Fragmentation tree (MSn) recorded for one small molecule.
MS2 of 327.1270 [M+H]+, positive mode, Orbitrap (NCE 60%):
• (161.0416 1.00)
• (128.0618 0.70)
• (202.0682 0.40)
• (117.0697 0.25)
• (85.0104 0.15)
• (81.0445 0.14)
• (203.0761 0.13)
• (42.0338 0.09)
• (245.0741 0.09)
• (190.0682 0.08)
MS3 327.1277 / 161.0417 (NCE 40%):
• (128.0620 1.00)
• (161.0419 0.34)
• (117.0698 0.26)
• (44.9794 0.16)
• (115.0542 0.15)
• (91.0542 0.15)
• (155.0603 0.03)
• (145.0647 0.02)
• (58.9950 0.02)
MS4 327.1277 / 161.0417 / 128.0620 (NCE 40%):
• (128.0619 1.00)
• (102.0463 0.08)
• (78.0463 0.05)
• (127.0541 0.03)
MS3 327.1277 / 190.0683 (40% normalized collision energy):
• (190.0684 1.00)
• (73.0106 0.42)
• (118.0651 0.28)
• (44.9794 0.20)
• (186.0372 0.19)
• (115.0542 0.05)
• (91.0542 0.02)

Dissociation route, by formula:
C17H19N4OS+, minus C6H7N3O gives C11H12NS+
- Candidate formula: C17H18N4OS
- Please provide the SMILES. Cc1ccccc1-c1nc(C)c(CNC(=O)Cn2cccn2)s1
